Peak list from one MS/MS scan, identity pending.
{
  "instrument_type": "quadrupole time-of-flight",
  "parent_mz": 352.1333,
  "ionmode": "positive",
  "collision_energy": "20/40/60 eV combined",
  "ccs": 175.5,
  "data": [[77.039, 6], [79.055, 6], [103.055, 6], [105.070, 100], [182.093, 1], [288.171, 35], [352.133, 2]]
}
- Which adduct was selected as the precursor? [M+H]+
- Elemental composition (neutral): C16H21N3O4S
- Connectivity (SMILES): Cc1cccc(CS(=O)(=O)NCC2CCC(c3nc(C)no3)O2)c1
